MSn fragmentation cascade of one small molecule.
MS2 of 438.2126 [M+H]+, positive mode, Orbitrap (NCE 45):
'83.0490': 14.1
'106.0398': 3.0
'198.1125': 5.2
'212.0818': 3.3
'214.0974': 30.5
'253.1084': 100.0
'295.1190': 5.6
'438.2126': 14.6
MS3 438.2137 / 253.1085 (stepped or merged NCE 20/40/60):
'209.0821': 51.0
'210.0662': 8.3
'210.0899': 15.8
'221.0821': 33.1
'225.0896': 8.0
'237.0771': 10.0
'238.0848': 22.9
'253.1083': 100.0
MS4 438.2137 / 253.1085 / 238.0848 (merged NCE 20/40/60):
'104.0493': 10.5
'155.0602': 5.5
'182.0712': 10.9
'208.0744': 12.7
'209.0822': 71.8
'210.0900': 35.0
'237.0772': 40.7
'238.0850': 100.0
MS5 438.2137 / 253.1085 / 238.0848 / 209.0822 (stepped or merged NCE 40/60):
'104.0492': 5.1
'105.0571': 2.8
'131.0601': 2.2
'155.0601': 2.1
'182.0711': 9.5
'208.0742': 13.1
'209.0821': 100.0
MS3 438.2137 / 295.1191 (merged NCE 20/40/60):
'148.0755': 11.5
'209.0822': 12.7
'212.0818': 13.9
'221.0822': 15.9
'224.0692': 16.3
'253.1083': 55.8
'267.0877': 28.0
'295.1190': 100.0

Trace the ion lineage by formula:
C23H28N5O4+, minus C9H15NO3 gives C14H13N4O+, minus CH3 gives C13H10N4O+, minus CHO gives C12H9N4+
C23H28N5O4+, minus C7H13NO2 gives C16H15N4O2+
1. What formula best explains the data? C23H27N5O4
2. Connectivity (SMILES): COc1ccc(-c2nc3cnccn3c2NCCC(=O)N2CCC3(CC2)OCCO3)cc1
3. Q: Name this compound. 1-{1,4-DIOXA-8-AZASPIRO[4.5]DECAN-8-YL}-3-{[2-(4-METHOXYPHENYL)IMIDAZO[1,2-A]PYRAZIN-3-YL]AMINO}PROPAN-1-ONE
